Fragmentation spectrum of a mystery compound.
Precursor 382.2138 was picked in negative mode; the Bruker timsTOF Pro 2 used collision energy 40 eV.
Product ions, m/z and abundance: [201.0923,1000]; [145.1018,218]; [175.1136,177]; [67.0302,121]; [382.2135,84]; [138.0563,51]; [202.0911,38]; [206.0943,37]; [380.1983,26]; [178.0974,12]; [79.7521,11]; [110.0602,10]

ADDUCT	[M-H]-
FORMULA	C22H29N3O3
SMILES	Cc1ccccc1C1(C(=O)NC2CC(Cn3ccnc3)CC2O)CCOCC1
